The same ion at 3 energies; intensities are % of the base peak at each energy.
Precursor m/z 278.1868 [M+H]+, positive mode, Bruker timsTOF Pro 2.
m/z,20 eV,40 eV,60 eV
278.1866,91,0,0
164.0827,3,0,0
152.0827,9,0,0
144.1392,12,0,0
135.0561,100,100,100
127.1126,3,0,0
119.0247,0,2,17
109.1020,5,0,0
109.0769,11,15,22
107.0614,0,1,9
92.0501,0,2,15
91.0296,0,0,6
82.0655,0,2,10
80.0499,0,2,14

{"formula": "C15H23N3O2", "smiles": "c1nc(C)ccc1NC(=O)NCC1CCOC1C(C)C", "name": "1-(6-methylpyridin-3-yl)-3-{[2-(propan-2-yl)oxolan-3-yl]methyl}urea"}
